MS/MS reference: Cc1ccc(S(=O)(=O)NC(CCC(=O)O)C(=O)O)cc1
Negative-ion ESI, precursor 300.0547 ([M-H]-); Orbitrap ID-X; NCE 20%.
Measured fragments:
<5%: m/z 282.0423; 256.0632; 54.0343
5-30%: m/z 300.0528; 170.0269; 98.0239
>30%: m/z 155.0160; 144.0291; 100.0396
